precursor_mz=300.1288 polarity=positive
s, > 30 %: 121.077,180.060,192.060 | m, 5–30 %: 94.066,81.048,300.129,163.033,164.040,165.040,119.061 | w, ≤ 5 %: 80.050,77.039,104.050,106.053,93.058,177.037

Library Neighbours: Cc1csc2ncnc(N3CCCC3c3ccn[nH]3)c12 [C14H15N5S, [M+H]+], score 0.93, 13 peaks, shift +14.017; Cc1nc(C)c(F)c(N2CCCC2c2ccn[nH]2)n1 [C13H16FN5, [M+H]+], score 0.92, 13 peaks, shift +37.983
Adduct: [M+H]+
Neutral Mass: 299.1205
Candidate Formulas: C10H21NO9 (-0.4 ppm), C15H17N5S (+3.5 ppm), C9H19F2N5O2S (-4.1 ppm); 28 CHNOPSFCl formulas within 10 ppm
Formula: C15H17N5S
Precursor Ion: C15H18N5S+
Smiles: CCc1cc2c(N3CCCC3c3ccn[nH]3)ncnc2s1
Instrument: Bruker timsTOF Pro 2
Collision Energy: 40 eV
Ccs: 167.3
